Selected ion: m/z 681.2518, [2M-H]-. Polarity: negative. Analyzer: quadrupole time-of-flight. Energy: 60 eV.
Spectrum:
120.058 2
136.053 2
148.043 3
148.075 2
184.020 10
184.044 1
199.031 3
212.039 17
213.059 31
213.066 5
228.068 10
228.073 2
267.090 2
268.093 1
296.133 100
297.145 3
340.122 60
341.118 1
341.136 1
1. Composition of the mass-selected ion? C32H45N2O10S2-
2. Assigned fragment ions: 340.122 C16H22NO5S-; 296.133 C15H22NO3S-; 213.059 C10H13O3S-; 212.039 C9H10NO3S-
3. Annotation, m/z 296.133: C15H22NO3S-
4. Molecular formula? C16H23NO5S
5. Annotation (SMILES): O=S(=O)(c1ccc(OCC)c(C)c1C)N1CCC(C(=O)O)CC1
6. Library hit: 1-(4-ethoxy-2,3-dimethylbenzenesulfonyl)piperidine-4-carboxylic acid
